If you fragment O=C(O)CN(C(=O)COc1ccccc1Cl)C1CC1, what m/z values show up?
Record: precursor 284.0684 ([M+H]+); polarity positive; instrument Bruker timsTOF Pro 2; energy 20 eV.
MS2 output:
strong (>30%): 128.071 [C6H10NO2+] 141.011 [C7H6ClO+]
medium (5-30%): 100.076 [C5H10NO+] 113.016 [C6H6Cl+] 116.071 [C5H10NO2+] 210.068 [C11H13ClNO+] 238.063 [C12H13ClNO2+] 256.074 [C12H15ClNO3+] 284.068 [C13H15ClNO4+]
weak (<5%): 111.000 [C6H4Cl+] 169.041
Collision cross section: 159.4
